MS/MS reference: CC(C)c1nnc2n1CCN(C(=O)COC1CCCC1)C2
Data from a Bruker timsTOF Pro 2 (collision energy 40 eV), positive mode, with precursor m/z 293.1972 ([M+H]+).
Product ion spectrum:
69.0698:6[C5H9+] 70.0653:4[C4H8N+] 112.0873:6[C5H10N3+] 124.0873:81[C6H10N3+] 150.1031:6[C8H12N3+] 165.1140:7[C8H13N4+] 167.1297:100[C8H15N4+] 179.1299:7[C9H15N4+] 195.1236:2[C9H15N4O+] 225.1351:29[C10H17N4O2+] 293.1964:10[C15H25N4O2+]
Collision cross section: 172.2
